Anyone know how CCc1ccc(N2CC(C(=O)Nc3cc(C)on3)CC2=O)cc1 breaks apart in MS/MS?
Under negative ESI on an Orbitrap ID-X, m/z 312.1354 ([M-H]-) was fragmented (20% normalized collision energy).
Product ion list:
82.0293:5[C4H4NO-] 96.0085:3[C4H2NO2-] 97.0401:49[C4H5N2O-] 137.0349:12[C6H5N2O2-] 179.0453:100[C8H7N2O3-] 202.0864:11[C12H12NO2-] 214.0864:2[C13H12NO2-] 270.1239:3[C15H16N3O2-] 312.1345:51[C17H18N3O3-]
